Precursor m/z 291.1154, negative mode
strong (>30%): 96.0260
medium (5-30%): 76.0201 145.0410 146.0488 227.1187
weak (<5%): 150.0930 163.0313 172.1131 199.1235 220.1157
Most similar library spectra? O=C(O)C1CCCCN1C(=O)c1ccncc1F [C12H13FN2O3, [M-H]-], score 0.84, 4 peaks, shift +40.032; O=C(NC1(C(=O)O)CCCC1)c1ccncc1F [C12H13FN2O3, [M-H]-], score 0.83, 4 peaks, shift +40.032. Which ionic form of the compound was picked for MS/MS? [M-H]-. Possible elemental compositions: C15H17FN2O3 (+1.2 ppm), C10H20F4N2OS (-2.0 ppm), C13H22FO4P (-4.4 ppm), C8H14F2N8O2 (+6.5 ppm), C10H20N4O4S (+7.4 ppm); 30 CHNOPSFCl formulas within 10 ppm. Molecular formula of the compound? C15H17FN2O3. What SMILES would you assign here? O=C(O)C1CC2CCCCC2N1C(=O)c1cncc(F)c1. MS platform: Bruker timsTOF Pro 2. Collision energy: 40 eV. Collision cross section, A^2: 166.4.
